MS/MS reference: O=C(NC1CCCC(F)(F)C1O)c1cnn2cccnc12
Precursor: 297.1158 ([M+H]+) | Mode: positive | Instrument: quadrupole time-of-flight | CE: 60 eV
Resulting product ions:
weak [up to 5%] | 79.0290
medium [5 to 30%] | 91.0293
strong [over 30%] | 118.0405, 146.0357
Ion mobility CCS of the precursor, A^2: 160.3
